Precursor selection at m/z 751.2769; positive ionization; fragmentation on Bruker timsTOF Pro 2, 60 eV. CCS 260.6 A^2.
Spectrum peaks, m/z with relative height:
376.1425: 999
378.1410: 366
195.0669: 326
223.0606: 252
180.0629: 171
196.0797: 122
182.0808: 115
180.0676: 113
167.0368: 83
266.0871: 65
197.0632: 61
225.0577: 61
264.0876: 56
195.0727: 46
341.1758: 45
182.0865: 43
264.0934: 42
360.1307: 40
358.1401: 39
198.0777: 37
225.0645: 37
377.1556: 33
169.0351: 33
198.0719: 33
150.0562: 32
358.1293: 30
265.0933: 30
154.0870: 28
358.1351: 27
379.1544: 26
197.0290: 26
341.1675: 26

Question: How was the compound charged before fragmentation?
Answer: [2M+H]+
Question: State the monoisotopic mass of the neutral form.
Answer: 375.1350
Question: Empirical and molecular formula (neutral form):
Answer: C19H22ClN3O3
Question: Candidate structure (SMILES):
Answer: CN1CCCN(C(=O)c2coc(C3CCOCC3)n2)c2cc(Cl)ccc21
